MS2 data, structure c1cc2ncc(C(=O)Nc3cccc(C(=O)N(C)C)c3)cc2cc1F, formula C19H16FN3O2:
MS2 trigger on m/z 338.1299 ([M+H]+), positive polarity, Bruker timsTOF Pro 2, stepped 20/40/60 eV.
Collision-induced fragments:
# <5%
72.0447 119.0294 126.0341 148.0535 220.0554 237.0822 238.0670 245.0712 247.0670
# 5-30%
250.0664 251.0744 265.0774
# >30%
146.0403 174.0355 293.0727 338.1301
Ion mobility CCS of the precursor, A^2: 175.8
